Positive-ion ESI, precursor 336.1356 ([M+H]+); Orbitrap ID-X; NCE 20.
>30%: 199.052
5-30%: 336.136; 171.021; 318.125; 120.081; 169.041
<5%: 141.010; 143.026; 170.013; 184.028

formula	C18H22ClNO3
smiles	CCOc1c(CNCC(O)c2ccccc2)cc(Cl)cc1OC
